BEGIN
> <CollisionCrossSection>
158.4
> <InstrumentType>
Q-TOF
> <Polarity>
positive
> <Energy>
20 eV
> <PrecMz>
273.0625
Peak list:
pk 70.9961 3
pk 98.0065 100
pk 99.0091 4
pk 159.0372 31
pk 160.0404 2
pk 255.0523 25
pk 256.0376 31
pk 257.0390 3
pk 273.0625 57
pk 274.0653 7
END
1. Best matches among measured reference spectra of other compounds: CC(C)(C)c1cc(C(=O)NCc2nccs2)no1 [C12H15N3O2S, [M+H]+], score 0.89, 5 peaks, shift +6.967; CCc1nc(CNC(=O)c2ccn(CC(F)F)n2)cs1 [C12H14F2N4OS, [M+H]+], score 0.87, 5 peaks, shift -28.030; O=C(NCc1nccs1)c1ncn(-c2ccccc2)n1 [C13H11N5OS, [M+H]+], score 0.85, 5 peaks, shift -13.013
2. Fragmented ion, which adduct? [M+H]+
3. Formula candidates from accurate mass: C11H16Cl2F2O (+2.2 ppm), C10H10F2N4OS (+3.3 ppm), C11H13ClN2O4 (-4.3 ppm), C13H9FN4S (+7.5 ppm), C12H8F4N2O (-7.5 ppm); 39 CHNOPSFCl formulas within 10 ppm
4. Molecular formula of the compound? C10H10F2N4OS
5. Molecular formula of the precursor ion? C10H11F2N4OS+
6. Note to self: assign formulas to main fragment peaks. 256.0376 C10H8F2N3OS+, 255.0523 C10H9F2N4S+, 159.0372 C6H5F2N2O+, 98.0065 C4H4NS+
7. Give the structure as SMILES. O=C(NCc1cscn1)c1ccn(CC(F)F)n1
8. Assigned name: 1-(2,2-difluoroethyl)-N-[(1,3-thiazol-4-yl)methyl]-1H-pyrazole-3-carboxamide
